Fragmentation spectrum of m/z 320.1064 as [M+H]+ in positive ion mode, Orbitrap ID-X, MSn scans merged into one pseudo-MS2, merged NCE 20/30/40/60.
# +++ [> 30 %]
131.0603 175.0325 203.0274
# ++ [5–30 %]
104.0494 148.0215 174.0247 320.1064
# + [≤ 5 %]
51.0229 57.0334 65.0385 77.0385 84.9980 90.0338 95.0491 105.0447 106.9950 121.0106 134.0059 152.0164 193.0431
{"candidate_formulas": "C15H17N3O3S (+0.2 ppm), C13H19F2N3S2 (+0.9 ppm), C23H13NO (-1.9 ppm), C8H20ClFN5O3P (+4.7 ppm), C13H22NO4PS (-5.0 ppm); 31 CHNOPSFCl formulas within 5 ppm", "formula": "C15H17N3O3S", "fragments": "203.0274 C10H7N2OS+; 175.0325 C9H7N2S+; 131.0603 C8H7N2+", "diagnostic_ions": "77.0385 = phenyl", "groups": "amide, aniline nitrogen, benzene ring, thiazole", "smiles": "O=C(NCC1COCCO1)c1cccc(Nc2nccs2)c1"}
